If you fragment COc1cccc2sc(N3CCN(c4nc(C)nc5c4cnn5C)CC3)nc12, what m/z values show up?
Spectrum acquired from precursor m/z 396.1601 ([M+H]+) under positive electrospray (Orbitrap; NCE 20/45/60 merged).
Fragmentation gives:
intense [over 30%] at m/z 190.1086; 216.1244; 396.1602.
moderate [5 to 30%] at m/z 147.0662; 192.0351; 207.0587; 233.0744.
faint [up to 5%] at m/z 191.0272.
